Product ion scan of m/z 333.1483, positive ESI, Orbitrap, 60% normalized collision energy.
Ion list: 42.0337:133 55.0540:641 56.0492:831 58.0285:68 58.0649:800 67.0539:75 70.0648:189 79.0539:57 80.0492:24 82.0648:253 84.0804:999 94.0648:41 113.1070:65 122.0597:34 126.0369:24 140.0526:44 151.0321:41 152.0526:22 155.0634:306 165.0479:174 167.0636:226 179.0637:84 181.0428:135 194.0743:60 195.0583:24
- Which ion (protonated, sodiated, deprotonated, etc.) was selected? [M+H]+
- Deduce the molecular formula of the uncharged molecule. C15H20N6OS
- Structure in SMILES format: O=C(Nc1nc2c(s1)CCCC2)c1cn(C2CCNCC2)nn1
